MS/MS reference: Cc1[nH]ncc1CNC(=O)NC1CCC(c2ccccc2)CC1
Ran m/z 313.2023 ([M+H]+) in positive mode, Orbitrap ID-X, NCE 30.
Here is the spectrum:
MZ                RelativeIntensity
===================================
313.2016          4
219.1492          4
174.1273          3
138.0657          6
95.0599           39
83.0600           100
